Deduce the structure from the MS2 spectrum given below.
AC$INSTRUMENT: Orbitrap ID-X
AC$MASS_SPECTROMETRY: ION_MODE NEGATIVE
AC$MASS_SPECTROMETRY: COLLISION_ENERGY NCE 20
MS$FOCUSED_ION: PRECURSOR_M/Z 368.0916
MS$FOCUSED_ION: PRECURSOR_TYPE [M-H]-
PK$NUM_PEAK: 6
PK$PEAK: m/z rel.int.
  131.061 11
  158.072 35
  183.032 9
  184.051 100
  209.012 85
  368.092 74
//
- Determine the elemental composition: C18H16ClN5O2
- SMILES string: CC(=O)Nc1cc(NC(=O)Cc2cnn(-c3ccccc3)n2)ccc1Cl
